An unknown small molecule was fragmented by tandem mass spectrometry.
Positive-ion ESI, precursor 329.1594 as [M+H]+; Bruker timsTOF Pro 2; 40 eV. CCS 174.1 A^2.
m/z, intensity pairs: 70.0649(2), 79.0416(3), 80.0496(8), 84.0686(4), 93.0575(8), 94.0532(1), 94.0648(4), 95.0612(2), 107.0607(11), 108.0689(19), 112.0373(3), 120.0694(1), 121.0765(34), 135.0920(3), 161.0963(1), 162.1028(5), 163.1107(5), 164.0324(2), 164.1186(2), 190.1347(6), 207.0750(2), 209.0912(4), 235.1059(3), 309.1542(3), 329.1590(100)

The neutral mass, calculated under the [M+H]+ assumption, is 329.1594 - 1.0073 = 328.1521 Da.
formula_candidates=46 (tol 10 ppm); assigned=C15H19F3N4O; error=+3.1 ppm; rdbe=7
Assigned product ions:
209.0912 C8H12F3N2O+, loss of C7H8N2
162.1028 C9H12N3+, loss of C6H8F3NO
121.0765 C7H9N2+, loss of C8H11F3N2O
107.0607 C6H7N2+, loss of C9H13F3N2O
94.0648 C6H8N+, loss of C9H12F3N3O
84.0686 C4H8N2+, loss of C11H12F3N2O
80.0496 C5H6N+, loss of C10H14F3N3O
Result: 3-[4-(pyridin-4-yl)piperazin-1-yl]-1-(2,2,2-trifluoroethyl)pyrrolidin-2-one | C15H19F3N4O | O=C1C(N2CCN(c3ccncc3)CC2)CCN1CC(F)(F)F
